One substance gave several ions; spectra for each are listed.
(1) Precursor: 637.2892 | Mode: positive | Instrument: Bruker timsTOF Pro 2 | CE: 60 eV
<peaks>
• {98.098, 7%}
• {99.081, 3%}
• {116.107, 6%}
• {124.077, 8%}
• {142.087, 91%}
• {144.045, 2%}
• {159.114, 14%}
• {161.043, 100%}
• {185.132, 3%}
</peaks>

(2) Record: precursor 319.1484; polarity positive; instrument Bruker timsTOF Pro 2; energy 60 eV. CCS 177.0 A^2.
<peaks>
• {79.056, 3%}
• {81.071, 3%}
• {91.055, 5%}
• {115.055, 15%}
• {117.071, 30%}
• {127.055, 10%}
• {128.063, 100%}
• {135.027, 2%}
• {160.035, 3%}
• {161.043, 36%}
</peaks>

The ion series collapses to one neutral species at 318.1410 from 637.2892 as [2M+H]+; 318.1411 from 319.1484 as [M+H]+.
- Based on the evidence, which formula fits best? C17H22N2O2S
- Key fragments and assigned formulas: from the [2M+H]+ precursor, 161.043 C10H9S+, 159.114 C7H15N2O2+, 142.087 C7H12NO2+, 124.077 C7H10NO+, 98.098 C6H12N+
- Structure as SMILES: CC(NC(=O)N1CCC(CO)CC1)c1csc2ccccc12
- Identity: N-[1-(1-benzothiophen-3-yl)ethyl]-4-(hydroxymethyl)piperidine-1-carboxamide
